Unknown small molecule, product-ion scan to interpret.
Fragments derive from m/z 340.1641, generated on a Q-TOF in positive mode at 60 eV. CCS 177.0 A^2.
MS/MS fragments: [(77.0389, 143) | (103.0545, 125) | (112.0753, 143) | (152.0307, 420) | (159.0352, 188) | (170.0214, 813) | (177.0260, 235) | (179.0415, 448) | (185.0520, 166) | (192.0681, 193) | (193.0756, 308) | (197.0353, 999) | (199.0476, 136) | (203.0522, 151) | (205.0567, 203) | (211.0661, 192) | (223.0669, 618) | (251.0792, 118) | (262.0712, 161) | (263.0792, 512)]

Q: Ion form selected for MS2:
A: [M+H]+
Q: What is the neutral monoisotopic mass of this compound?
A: 339.1558
Q: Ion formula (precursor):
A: C17H21F3N3O+
Q: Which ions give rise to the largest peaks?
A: 263.0792 C14H10F3N2+, 179.0415 C9H5F2N2+, 170.0214 C8H3F3N+
Q: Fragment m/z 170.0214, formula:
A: C8H3F3N+
Q: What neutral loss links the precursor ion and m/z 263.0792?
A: C3H11NO
Q: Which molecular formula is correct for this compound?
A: C17H20F3N3O
Q: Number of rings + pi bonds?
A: 8
Q: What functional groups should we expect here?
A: amide, aniline nitrogen, nitrile, benzene ring, piperidine, trifluoromethyl
Q: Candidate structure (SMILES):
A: FC(F)(F)c1cc(C#N)ccc1N1CCC(C(=O)NC(C)C)CC1
